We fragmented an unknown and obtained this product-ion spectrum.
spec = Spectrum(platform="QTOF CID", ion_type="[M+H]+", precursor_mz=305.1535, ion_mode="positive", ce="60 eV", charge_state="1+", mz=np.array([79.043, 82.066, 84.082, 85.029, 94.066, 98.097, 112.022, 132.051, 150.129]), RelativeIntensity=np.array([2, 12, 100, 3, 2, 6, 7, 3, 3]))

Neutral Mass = 304.1457
Precursor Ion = C13H25N2O4S+
Formula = C13H24N2O4S
Rdbe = 3
Smiles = CNC(=O)C1CCCCN1S(=O)(=O)C1(CCOC)CC1
